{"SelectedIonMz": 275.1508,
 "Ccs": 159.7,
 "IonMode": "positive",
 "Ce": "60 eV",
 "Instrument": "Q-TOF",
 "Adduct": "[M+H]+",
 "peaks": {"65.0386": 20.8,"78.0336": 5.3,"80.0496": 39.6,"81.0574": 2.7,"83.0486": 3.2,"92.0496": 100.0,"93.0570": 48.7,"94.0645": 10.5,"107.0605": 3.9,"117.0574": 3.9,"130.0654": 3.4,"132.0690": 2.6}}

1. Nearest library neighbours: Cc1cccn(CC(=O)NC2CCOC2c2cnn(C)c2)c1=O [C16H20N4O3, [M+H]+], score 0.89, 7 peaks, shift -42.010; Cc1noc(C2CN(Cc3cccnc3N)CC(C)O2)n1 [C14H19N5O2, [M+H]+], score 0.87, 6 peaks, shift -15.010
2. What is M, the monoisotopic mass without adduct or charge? 274.1430
3. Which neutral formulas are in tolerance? C14H18N4O2 (+2.0 ppm), C12H23N2O3P (-4.0 ppm), C11H22ClF3N2 (+4.2 ppm), C9H19ClN8 (+5.1 ppm); 12 CHNOPSFCl formulas within 10 ppm
4. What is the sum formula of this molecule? C14H18N4O2
5. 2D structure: Cc1noc(C2CCC(CNCc3ccccn3)O2)n1
